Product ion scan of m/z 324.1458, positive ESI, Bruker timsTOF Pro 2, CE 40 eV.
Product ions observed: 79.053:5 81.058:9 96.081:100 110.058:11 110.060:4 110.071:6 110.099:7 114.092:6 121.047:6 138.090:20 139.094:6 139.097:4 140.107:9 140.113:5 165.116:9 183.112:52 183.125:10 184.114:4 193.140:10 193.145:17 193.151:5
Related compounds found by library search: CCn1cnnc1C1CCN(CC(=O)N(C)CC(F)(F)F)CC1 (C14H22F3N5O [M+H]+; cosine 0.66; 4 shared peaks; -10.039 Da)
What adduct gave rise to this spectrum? [M+Na]+
What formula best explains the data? C12H23N5O2S
PRECURSOR_FORMULA: C12H23N5NaO2S+
Structure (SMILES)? CCn1ncnc1CN1CCCC(S(=O)(=O)N(C)C)C1
Compound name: 1-[(1-ethyl-1H-1,2,4-triazol-5-yl)methyl]-N,N-dimethylpiperidine-3-sulfonamide
